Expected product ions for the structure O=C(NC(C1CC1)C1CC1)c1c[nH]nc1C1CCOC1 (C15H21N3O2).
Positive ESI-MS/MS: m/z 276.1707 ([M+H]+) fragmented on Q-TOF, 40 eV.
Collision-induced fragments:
strong: 95.0867 [C7H11+]
medium: 65.0393 [C5H5+], 78.0430, 92.0519 [C6H6N+], 92.0572, 93.0703 [C7H9+], 109.0772 [C6H9N2+], 109.0874 [C7H11N+], 119.0609 [C7H7N2+], 135.0551 [C7H7N2O+], 137.0701 [C7H9N2O+]
CCS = 166.6
